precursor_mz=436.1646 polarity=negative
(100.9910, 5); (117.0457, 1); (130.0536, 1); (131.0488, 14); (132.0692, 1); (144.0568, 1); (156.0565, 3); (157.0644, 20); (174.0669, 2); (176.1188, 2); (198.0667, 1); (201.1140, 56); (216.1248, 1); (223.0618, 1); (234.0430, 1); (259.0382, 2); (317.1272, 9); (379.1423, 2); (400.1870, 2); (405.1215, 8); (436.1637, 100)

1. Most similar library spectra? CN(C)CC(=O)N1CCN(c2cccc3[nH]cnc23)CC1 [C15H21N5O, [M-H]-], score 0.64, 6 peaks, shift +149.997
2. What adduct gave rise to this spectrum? [M-H]-
3. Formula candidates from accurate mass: C18H31NO9S (-0.2 ppm), C11H26ClF2N9O5 (+1.2 ppm), C14H34Cl2N5O4P (-1.5 ppm), C13H25F5N7O2P (-2.0 ppm), C22H24ClN7O (-2.8 ppm); 88 CHNOPSFCl formulas within 5 ppm
4. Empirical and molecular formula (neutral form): C22H24ClN7O
5. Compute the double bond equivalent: 14
6. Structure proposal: CNC(=O)c1ccccc1Nc1nc(Nc2ccc(N3CCNCC3)cc2)ncc1Cl
7. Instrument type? Orbitrap ID-X
8. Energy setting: NCE 20/45/60 merged
